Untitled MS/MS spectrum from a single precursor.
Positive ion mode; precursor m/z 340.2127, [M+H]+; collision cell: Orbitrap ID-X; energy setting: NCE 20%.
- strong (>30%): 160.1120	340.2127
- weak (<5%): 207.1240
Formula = C19H25N5O
Smiles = Cc1nc2n(n1)CCCC2NC(=O)C(C)N1CCc2ccccc2C1
